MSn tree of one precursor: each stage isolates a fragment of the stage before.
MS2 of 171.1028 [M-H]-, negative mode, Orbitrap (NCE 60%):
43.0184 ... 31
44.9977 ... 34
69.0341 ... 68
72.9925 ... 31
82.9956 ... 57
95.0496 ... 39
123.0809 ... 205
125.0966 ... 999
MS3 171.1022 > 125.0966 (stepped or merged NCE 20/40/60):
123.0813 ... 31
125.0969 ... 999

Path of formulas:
C9H15O3- -(CH2O2)-> C8H13O-
What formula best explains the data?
C9H16O3
What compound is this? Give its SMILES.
O=C(O)C(O)CC1CCCCC1
